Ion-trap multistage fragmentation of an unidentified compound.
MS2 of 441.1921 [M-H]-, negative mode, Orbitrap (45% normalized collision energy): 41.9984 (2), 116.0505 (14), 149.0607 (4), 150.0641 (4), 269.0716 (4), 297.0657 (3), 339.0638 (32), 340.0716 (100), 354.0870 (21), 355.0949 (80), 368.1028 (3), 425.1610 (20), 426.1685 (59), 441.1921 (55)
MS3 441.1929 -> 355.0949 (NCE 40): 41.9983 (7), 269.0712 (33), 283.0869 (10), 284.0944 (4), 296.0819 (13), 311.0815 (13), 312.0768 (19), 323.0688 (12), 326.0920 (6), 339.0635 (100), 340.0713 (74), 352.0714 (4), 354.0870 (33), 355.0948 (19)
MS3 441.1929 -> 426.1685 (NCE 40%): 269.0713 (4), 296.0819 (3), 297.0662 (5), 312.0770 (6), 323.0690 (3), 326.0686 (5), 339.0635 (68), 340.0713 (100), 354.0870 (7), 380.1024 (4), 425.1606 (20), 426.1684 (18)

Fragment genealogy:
C26H25N4O3- -(C5H12N)-> C21H13N3O3-
C26H25N4O3- -(CH3)-> C25H22N4O3-
1. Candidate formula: C26H26N4O3
2. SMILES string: COc1ccc2c(c1)c(C1=C(c3c[nH]c4ccccc34)C(=O)NC1=O)cn2CCCN(C)C
3. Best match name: 3-[1-[3-(Dimethylamino)propyl]-5-methoxy-1H-indol-3-yl]-4-(1H-indol-3-yl)-1H-pyrrole-2,5-dione
